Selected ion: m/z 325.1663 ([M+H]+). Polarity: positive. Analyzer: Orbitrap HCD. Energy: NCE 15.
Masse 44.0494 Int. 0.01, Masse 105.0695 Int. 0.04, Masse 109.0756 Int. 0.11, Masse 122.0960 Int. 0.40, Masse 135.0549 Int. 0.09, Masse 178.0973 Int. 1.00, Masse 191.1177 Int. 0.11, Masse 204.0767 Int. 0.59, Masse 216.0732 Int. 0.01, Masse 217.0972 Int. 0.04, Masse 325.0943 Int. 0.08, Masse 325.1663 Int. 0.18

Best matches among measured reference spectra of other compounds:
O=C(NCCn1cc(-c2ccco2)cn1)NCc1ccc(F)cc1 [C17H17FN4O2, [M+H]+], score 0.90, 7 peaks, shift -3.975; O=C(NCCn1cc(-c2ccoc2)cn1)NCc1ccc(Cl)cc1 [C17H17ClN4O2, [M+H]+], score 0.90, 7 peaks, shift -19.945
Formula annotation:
C18H20N4O2
Fragment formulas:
204.0767 C10H10N3O2+; 191.1177 C11H15N2O+; 178.0973 C9H12N3O+; 135.0549 C7H7N2O+; 122.0960 C8H12N+; 105.0695 C8H9+
Which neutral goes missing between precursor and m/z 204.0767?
C8H11N
Identify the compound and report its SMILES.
O=C(NCCc1ccccc1)NCCn1cc(-c2ccco2)cn1
